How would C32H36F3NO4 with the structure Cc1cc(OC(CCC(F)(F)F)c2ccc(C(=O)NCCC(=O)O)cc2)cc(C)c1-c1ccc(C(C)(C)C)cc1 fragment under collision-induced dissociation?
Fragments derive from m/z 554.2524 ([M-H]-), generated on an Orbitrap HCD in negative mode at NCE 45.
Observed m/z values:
71.0137 [30]  146.0609 [250]  218.0819 [1000]  228.0639 [115]  229.0715 [165]  253.1596 [97]  301.0926 [118]  482.2304 [66]
